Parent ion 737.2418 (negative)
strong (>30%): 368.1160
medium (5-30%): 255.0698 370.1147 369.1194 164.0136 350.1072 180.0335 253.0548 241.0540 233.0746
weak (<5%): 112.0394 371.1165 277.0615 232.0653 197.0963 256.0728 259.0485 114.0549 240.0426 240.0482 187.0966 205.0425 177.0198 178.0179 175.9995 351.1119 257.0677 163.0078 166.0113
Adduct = [2M-H]-
Formula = C20H20ClN3O2
Smiles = O=C(O)C1CCCN1Cc1nc2cc(Cl)ccc2n1Cc1ccccc1
Name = 1-[(1-benzyl-5-chloro-1H-1,3-benzodiazol-2-yl)methyl]pyrrolidine-2-carboxylic acid
Instrument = Bruker timsTOF Pro 2
Collision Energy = 60 eV
Ccs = 271.2
